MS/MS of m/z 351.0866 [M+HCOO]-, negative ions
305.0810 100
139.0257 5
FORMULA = C14H15ClN4O2
PRECURSOR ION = C15H16ClN4O4-
FRAGMENTS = 305.0810 C14H14ClN4O2-; 139.0257 C4H3N4O2-
NEUTRAL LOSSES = CH2O2 (formic acid from the adduct) to 305.0810
SMILES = O=C(NCc1n[nH]c(=O)[nH]1)C1(c2cccc(Cl)c2)CCC1
INSTRUMENT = Orbitrap ID-X
COLLISION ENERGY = 20% (normalized)
